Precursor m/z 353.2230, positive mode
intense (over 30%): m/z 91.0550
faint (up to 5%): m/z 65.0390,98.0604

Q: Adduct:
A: [M+H]+
Q: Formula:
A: C22H28N2O2
Q: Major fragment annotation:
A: 91.0550 C7H7+; 65.0390 C5H5+
Q: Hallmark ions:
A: 91.0550 = benzyl/tropylium
Q: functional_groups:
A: amide, tertiary amine, benzene ring, morpholine
Q: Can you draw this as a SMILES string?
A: c1ccccc1CN1CCOC(CNC(=O)C(CC)c2ccccc2)C1
Q: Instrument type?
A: Bruker timsTOF Pro 2
Q: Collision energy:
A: 60 eV
Q: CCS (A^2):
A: 186.4
